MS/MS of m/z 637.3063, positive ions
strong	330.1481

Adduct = [2M+Na]+
Neutral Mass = 307.1584
Formula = C17H22FNO3
Instrument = Bruker timsTOF Pro 2
Collision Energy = stepped 20/40/60 eV
Ccs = 238.0
